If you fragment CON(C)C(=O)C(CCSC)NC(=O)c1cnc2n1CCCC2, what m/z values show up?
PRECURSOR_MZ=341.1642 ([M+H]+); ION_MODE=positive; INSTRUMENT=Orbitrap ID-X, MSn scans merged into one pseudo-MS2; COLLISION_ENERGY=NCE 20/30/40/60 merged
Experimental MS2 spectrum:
- S (>30%): 122.084 [C7H10N2+]	204.113 [C11H14N3O+]	252.117 [C12H18N3OS+]	341.165 [C15H25N4O3S+]
- M (5-30%): 82.065 [C5H8N+]	149.071 [C8H9N2O+]	177.126	192.113 [C10H14N3O+]	280.112 [C13H18N3O2S+]
- W (<5%): 82.029 [C4H4NO+]	123.092 [C7H11N2+]	138.079 [C7H10N2O+]	150.079 [C8H10N2O+]	167.082	190.098 [C10H12N3O+]	205.085
